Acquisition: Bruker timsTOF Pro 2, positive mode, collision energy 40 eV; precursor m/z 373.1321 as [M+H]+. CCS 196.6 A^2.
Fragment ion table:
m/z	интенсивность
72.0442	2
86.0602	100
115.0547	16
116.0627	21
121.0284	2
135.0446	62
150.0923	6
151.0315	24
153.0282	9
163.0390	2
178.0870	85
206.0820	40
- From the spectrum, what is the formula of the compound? C20H21ClN2O3
- Precursor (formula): C20H22ClN2O3+
- Top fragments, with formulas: 206.0820 C11H12NO3+; 178.0870 C10H12NO2+; 151.0315 C9H8Cl+; 150.0923 C9H12NO+; 135.0446 C8H7O2+; 116.0627 C9H8+; 115.0547 C9H7+; 86.0602 C4H8NO+
- Assigned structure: c1cccc(C(=O)NC2CC2c2ccc(Cl)cc2)c1OCC(=O)N(C)C
